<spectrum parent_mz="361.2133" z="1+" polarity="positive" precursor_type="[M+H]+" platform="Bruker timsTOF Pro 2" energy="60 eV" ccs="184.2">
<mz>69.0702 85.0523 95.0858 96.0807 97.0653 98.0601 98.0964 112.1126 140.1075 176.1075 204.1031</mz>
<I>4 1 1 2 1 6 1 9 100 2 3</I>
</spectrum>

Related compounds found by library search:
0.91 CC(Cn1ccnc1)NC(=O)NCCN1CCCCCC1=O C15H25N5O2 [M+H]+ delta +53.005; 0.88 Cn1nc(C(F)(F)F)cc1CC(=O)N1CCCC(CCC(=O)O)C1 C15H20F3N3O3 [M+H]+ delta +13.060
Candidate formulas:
C10H29FN8O3S (-2.0 ppm), C20H28N2O4 (+3.1 ppm), C15H26F2N6O2 (-7.0 ppm), C25H28O2 (-8.1 ppm); 40 CHNOPSFCl formulas within 10 ppm
Which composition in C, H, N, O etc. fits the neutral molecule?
C20H28N2O4
What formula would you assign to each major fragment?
204.1031 C12H14NO2+; 140.1075 C8H14NO+; 112.1126 C7H14N+; 98.0601 C5H8NO+; 69.0702 C5H9+
SMILES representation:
CC(C)(C)C(=O)Nc1cccc(C(=O)OCCN2CCCCCC2=O)c1
